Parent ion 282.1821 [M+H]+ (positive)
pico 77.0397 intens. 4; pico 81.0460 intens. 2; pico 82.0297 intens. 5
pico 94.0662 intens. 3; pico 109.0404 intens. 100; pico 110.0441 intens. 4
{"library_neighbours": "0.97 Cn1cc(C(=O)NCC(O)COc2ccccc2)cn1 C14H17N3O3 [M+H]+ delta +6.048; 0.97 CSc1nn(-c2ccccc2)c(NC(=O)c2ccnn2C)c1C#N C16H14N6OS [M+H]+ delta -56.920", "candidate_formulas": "C12H28NO4P (-2.7 ppm), C14H23N3O3 (+3.1 ppm), C14H26ClF2N (+9.4 ppm); 12 CHNOPSFCl formulas within 10 ppm", "formula": "C14H23N3O3", "rdbe": "5", "groups": "amide; alcohol; pyrazole", "smiles": "CCOC1CC(O)(CNC(=O)c2cnn(C)c2)C1(C)C", "name": "N-[(3-ethoxy-1-hydroxy-2,2-dimethylcyclobutyl)methyl]-1-methyl-1H-pyrazole-4-carboxamide", "instrument": "Bruker timsTOF Pro 2", "collision_energy": "60 eV", "ccs": "167.6"}
